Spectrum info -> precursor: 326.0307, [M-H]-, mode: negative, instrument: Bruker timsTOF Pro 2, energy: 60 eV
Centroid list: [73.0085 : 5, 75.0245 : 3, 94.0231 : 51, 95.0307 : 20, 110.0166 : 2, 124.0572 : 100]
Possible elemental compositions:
C14H11F2NO4S (+0.9 ppm), C17H8ClF2N3 (+1.5 ppm), C11H10ClN5O5 (+2.8 ppm), C8H14Cl2F3N3O3 (+4.7 ppm), C11H11Cl2N7O (-6.8 ppm); 83 CHNOPSFCl formulas within 10 ppm
MolecularFormula:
C14H11F2NO4S
Precursor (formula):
C14H10F2NO4S-
Determine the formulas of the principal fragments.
124.0572 C7H7FN-; 95.0307 C6H4F-; 73.0085 C6H-
Report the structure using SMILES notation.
CN(c1ccccc1F)S(=O)(=O)c1cc(C(=O)O)ccc1F
